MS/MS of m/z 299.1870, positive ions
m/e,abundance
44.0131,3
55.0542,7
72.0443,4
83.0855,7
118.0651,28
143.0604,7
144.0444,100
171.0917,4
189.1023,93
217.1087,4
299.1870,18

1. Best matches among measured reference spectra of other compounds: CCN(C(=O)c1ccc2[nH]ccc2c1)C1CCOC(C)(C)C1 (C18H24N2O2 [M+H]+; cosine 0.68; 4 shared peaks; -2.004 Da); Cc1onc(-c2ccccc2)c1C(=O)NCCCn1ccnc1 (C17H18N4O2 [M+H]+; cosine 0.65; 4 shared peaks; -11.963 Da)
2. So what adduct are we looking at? [M+H]+
3. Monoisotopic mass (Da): 298.1794
4. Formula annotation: C17H22N4O
5. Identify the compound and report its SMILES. CCN(C(=O)c1ccc(-n2ccnn2)cc1)C1CCCCC1
6. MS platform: Orbitrap ID-X
7. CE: NCE 30%
